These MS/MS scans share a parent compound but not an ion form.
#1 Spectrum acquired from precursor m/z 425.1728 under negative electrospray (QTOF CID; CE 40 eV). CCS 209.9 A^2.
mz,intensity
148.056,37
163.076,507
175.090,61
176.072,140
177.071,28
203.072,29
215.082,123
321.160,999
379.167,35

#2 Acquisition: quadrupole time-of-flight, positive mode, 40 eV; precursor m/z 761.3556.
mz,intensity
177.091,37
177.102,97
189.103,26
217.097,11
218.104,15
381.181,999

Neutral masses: 380.1746 from 425.1728 as [M+HCOO]-; 380.1742 from 761.3556 as [2M+H]+.
FORMULA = C22H24N2O4
FRAGMENTS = from the [M+HCOO]- precursor, 321.160 C20H21N2O2-; 215.082 C12H11N2O2-; 176.072 C10H10NO2-; 175.090 C10H11N2O-; 163.076 C10H11O2-
NAME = 2-[(2,2-dimethyl-2,3-dihydro-1-benzofuran-7-yl)oxy]-N-(2-oxo-2,3,4,5-tetrahydro-1H-1-benzazepin-7-yl)acetamide
SMILES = CC1(C)Cc2cccc(OCC(=O)Nc3ccc4c(c3)CCCC(=O)N4)c2O1
